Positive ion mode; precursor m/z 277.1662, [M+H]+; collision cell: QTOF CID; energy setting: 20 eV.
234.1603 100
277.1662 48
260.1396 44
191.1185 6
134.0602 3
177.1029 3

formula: C14H20N4O2
fragments: 260.1396 C14H18N3O2+, 234.1603 C13H20N3O+, 191.1185 C11H15N2O+
groups: amide, urea, pyridine
smiles: c1cnc(C(=O)N2CCCN(C(N)=O)CC2)c(CC)c1
